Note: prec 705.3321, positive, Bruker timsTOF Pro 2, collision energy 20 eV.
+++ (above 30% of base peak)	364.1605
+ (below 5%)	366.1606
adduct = [2M+Na]+
neutral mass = 341.1713
formula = C15H19N9O
fragments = 364.1605 C15H19N9NaO+
